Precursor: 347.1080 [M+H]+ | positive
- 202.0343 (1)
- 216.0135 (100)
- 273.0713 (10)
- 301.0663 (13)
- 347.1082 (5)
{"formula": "C14H19FN2O5S", "fragments": "301.0663 C12H14FN2O4S+, 273.0713 C11H14FN2O3S+, 216.0135 C8H7FNO3S+", "rdbe": "6", "smiles": "CCOC(=O)CN(CC)C(=O)c1ccc(F)c(NS(C)(=O)=O)c1", "name": "ethyl 2-[N-ethyl-1-(4-fluoro-3-methanesulfonamidophenyl)formamido]acetate", "instrument": "Bruker timsTOF Pro 2", "collision_energy": "20 eV", "ccs": "178.0"}
